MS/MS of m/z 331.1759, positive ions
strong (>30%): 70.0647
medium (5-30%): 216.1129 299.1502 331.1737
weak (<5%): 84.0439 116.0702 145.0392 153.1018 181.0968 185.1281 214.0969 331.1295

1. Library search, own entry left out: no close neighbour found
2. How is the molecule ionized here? [M+H]+
3. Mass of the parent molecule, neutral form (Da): 330.1692
4. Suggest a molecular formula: C17H22N4O3
5. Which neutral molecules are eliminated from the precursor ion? CH4O (methanol) to 299.1502
6. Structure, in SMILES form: COCCCNC(=O)N1CCCC1c1nc(-c2ccccc2)no1
7. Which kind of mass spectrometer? Orbitrap ID-X
8. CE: NCE 20
